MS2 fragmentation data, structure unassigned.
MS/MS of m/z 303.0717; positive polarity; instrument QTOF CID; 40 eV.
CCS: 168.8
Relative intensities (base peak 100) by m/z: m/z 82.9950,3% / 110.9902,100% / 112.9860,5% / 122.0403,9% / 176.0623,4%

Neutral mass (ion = [M+H]+): 303.0717 - 1.0073 = 302.0644 Da.
With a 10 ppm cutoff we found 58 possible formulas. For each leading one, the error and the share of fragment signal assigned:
C6H13ClF2N8S +1.2 ppm, 100%
C14H11FN4OS +2.2 ppm, 100%
C11H9F3N4O3 +5.8 ppm, 100%
C13H15FO5S +6.6 ppm, 100%
Fragment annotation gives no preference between C14H11FN4OS and C11H9F3N4O3; C14H11FN4OS is the formula (+2.2 ppm, RDBE 11).
Main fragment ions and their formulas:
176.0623 C9H7FN3+, loss of C5H5NOS
110.9902 C5H3OS+, loss of C9H9FN4
82.9950 C4H3S+, loss of C10H9FN4O
So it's s1cccc1C(=O)NCc1nc(-c2ccc(F)cc2)n[nH]1, which fits C14H11FN4OS.
